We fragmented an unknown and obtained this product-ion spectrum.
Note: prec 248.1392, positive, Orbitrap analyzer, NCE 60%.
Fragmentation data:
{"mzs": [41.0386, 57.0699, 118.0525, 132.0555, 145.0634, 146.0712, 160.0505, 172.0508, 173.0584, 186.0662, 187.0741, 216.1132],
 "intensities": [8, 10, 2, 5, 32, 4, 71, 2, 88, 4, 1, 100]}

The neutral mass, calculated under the [M+H]+ assumption, is 248.1392 - 1.0073 = 247.1319 Da.
Entry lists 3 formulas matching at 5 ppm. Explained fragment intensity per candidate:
C13H17N3O2 -0.6 ppm, 98%
C8H18ClN7 +2.8 ppm, 56%
C8H17F4N3O +4.6 ppm, 42%
Fragment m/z 216.1132 (C12H14N3O+) is derivable from C13H17N3O2 only; C8H18ClN7 lacks the atoms for it.
Best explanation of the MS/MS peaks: C13H17N3O2 (-0.6 ppm, RDBE 7).
Here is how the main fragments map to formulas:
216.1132 C12H14N3O+, loss of methanol (CH4O)
173.0584 C9H7N3O+, loss of C4H11O
160.0505 C8H6N3O+, loss of C5H12O
145.0634 C8H7N3+, loss of C5H11O2
132.0555 C7H6N3+, loss of C6H12O2
57.0699 C4H9+, loss of C9H9N3O2; butyl cation
41.0386 C3H5+, loss of C10H13N3O2
Observed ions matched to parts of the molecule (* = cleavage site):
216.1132 *C(=O)Nc1nc2ccc(CCCC)cc2[nH]1
173.0584 *Cc1ccc2nc(NC(*)=O)[nH]c2c1
160.0505 *C(=O)Nc1nc2ccc(*)cc2[nH]1
145.0634 *Cc1ccc2nc(N*)[nH]c2c1
Class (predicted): Benzimidazoles / 2-benzimidazolylcarbamic acid esters
Conclusion: Parbendazole, C13H17N3O2, CCCCc1ccc2nc(NC(=O)OC)[nH]c2c1.
